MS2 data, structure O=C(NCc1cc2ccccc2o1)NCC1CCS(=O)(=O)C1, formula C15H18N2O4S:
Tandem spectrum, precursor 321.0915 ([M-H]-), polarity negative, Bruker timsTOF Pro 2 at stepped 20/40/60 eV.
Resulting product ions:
146.0612 100 = C9H8NO- / 215.0499 43 / 321.0922 39 = C15H17N2O4S- / 119.0506 13 = C8H7O- / 63.9622 3 = O2S-
Ion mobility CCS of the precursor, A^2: 169.4
